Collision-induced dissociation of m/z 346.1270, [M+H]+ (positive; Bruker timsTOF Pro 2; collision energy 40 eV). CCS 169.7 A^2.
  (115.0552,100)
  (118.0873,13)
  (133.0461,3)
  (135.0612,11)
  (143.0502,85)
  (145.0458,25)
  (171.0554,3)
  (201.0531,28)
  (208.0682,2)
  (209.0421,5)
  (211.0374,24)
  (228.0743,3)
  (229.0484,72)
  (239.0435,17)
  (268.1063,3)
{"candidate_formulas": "C16H18F3NO4 (+2.7 ppm), C14H23F4NS2 (-3.1 ppm), C22H16FNO2 (+9.3 ppm); 69 CHNOPSFCl formulas within 10 ppm", "formula": "C16H18F3NO4", "precursor_ion": "C16H19F3NO4+", "fragments": "229.0484 C13H9O4+; 201.0531 C10H8F3O+; 145.0458 C7H7F2O+", "groups": "carboxylic acid, amide, benzene ring, trifluoromethyl", "smiles": "FC(F)(F)Oc1ccccc1C1CC1C(=O)N(CC)CCC(=O)O", "name": "3-(N-ethyl-1-{2-[2-(trifluoromethoxy)phenyl]cyclopropyl}formamido)propanoic acid"}
